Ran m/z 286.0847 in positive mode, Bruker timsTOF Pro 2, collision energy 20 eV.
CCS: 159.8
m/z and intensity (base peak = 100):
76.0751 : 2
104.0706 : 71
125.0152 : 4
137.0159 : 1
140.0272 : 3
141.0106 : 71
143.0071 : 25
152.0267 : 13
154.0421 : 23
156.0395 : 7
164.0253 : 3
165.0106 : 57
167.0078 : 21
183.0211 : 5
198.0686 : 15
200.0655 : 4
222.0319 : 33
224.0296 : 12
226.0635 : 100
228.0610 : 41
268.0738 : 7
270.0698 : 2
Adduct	[M+H]+
Formula	C13H16ClNO4
Smiles	C(CC(=O)O)(NC(=O)COCC)c1ccccc1Cl
